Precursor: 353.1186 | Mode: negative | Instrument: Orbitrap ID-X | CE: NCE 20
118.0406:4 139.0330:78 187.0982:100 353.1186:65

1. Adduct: [M-H]-
2. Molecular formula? C17H18N6OS
3. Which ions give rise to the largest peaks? 187.0982 C10H11N4-; 139.0330 C6H7N2S-; 118.0406 C6H4N3-
4. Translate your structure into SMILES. N#Cc1ccc(N2CCN(C(=O)Nc3nc(C4CC4)cs3)CC2)nc1
